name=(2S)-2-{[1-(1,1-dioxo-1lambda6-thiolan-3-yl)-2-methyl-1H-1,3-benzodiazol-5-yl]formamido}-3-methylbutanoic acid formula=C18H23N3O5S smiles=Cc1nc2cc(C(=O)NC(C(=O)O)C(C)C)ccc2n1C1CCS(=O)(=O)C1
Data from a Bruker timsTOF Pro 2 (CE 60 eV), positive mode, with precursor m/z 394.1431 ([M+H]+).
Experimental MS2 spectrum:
Strong, over 30%: m/z 230.129 [C13H16N3O+]; 159.060; 132.069 [C8H8N2+]; 256.145 [C15H18N3O+]; 131.061 [C8H7N2+]
Medium, 5 to 30%: m/z 176.082 [C9H10N3O+]; 158.085 [C10H10N2+]; 232.145 [C13H18N3O+]
Ion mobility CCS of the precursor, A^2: 204.8
